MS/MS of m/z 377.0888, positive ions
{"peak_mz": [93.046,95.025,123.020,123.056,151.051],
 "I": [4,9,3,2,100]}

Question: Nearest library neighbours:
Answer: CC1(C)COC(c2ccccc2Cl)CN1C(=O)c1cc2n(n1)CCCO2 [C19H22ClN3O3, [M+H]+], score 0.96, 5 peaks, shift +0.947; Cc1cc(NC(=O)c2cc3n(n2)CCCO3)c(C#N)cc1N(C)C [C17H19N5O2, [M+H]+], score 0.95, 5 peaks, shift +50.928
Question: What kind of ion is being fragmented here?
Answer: [M+H]+
Question: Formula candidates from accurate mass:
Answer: C16H19ClF2N2O2S (-2.3 ppm), C17H17N2O6P (-2.4 ppm), C17H14F2N4O2S (+2.6 ppm), C19H15ClF2N2O2 (+6.7 ppm), C18H15F2N2O3P (+7.1 ppm); 164 CHNOPSFCl formulas within 10 ppm
Question: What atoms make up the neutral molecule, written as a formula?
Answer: C17H14F2N4O2S
Question: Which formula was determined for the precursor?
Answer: C17H15F2N4O2S+
Question: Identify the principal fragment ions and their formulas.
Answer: 151.051 C7H7N2O2+
Question: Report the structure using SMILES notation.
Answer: Cc1cc(-c2csc(NC(=O)c3cc4n(n3)CCCO4)n2)c(F)cc1F
Question: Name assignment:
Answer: N-[4-(2,4-difluoro-5-methylphenyl)-1,3-thiazol-2-yl]-5H,6H,7H-pyrazolo[3,2-b][1,3]oxazine-2-carboxamide
Question: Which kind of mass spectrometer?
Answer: Bruker timsTOF Pro 2
Question: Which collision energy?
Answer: 60 eV
Question: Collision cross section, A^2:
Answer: 187.6
